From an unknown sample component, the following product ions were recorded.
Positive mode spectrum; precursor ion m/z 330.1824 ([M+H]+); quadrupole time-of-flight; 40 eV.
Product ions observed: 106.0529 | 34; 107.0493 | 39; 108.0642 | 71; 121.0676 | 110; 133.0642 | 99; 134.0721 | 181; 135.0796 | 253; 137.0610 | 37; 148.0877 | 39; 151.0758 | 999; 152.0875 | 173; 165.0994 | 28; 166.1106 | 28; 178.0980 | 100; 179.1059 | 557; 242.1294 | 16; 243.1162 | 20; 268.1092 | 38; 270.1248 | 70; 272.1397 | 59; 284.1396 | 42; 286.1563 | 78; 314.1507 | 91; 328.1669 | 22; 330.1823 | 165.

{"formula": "C18H23N3O3", "name": "N-[(3,4-dimethoxyphenyl)methyl]-6-(morpholin-4-yl)pyridin-3-amine", "smiles": "COc1ccc(CNc2ccc(N3CCOCC3)nc2)cc1OC"}
